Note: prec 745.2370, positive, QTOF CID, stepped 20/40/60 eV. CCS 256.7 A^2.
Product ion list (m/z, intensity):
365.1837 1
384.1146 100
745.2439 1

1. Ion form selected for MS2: [2M+Na]+
2. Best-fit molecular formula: C18H17F2N3O3
